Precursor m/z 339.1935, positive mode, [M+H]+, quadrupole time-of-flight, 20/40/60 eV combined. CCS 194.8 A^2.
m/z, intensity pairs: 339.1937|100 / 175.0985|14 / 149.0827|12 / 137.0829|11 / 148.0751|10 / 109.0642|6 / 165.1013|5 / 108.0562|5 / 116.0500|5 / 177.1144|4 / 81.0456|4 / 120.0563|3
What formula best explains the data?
C18H22N6O
Structural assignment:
CNc1nccc(N2CC(NCc3ccc(C#N)cc3)C(OC)C2)n1
